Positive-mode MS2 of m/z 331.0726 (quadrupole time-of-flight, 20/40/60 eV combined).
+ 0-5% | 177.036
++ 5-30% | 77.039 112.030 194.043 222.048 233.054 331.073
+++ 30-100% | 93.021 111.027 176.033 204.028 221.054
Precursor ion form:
[M+H]+
Mass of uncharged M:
330.0650
Which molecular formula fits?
C14H13F3N2O2S
What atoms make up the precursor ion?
C14H14F3N2O2S+
Determine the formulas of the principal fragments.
176.033 C7H5F3NO+; 93.021 C5H3NO+
Which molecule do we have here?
N-[2-(thiophen-2-yl)ethyl]-6-(2,2,2-trifluoroethoxy)pyridine-2-carboxamide
Candidate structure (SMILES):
FC(F)(F)COc1cccc(C(=O)NCCc2cccs2)n1
